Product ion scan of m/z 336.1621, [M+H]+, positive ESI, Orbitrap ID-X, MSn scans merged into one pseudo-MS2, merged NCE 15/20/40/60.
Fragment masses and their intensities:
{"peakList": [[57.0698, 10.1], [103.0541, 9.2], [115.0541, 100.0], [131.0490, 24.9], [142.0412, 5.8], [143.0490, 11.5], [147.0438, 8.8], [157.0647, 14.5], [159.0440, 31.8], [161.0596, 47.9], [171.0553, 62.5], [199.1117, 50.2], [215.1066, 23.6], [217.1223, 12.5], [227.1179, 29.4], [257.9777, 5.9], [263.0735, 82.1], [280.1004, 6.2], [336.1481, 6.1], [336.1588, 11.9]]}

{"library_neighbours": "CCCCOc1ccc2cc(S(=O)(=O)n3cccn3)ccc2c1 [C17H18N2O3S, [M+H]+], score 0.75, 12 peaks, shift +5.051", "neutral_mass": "335.1555", "formula": "C18H25NO3S", "name": "6-butoxy-N-isobutyl-2-naphthalenesulfonamide", "smiles": "CCCCOc1ccc2cc(S(=O)(=O)NCC(C)C)ccc2c1"}
